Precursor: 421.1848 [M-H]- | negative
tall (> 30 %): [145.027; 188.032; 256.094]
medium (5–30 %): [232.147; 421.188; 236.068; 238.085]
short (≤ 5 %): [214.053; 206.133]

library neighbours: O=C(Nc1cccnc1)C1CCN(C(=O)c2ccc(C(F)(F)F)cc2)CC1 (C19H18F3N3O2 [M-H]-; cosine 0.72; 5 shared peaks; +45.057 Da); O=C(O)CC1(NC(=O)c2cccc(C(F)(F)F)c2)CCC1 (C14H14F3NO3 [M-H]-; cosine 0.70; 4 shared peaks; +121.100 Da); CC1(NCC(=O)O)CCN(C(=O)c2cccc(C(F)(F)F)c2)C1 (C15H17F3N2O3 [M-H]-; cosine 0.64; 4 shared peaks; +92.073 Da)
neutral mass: 422.1930
candidate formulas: C26H28ClFN2 (-1.0 ppm), C21H25F3N4O2 (-2.1 ppm), C14H27F5N6OS (+7.9 ppm); 135 CHNOPSFCl formulas within 10 ppm
formula: C21H25F3N4O2
fragments: 238.085 C13H11F3N-; 236.068 C13H9F3N-; 188.032 C8H5F3NO-; 145.027 C7H4F3-
rdbe: 10
smiles: CC(CNC(=O)C1CCN(C(=O)c2ccc(C(F)(F)F)cc2)CC1)Cn1cccn1
name: N-[2-methyl-3-(1H-pyrazol-1-yl)propyl]-1-[4-(trifluoromethyl)benzoyl]piperidine-4-carboxamide
instrument: Bruker timsTOF Pro 2
collision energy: 40 eV
ccs: 206.3
